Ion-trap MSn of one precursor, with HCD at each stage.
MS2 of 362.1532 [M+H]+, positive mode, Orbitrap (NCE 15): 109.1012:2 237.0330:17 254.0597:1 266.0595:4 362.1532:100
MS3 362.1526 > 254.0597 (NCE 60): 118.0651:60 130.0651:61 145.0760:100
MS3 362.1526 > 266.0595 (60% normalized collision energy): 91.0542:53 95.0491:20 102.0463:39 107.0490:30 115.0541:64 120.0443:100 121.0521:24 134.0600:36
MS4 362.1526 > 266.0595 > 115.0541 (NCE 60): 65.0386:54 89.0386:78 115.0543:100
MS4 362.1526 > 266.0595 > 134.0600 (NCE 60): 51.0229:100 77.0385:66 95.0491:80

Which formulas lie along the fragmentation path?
C18H24N3O3S+ -(C8H12)-> C10H12N3O3S+
C18H24N3O3S+ -(C7H12)-> C11H12N3O3S+
Based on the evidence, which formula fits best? C18H23N3O3S. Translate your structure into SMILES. COc1ccccc1-n1cc(S(=O)(=O)N2CC3(CCCCC3)C2)cn1. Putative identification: 2-{[1-(2-methoxyphenyl)-1H-pyrazol-4-yl]sulfonyl}-2-azaspiro[3.5]nonane.
